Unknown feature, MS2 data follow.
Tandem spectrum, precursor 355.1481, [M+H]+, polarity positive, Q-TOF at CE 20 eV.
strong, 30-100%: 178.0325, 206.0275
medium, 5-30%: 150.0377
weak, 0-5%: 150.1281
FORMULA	C20H22N2O2S
RDBE	11
SMILES	CCN(C(=O)CN1C(=O)CSc2ccccc21)c1cc(C)ccc1C
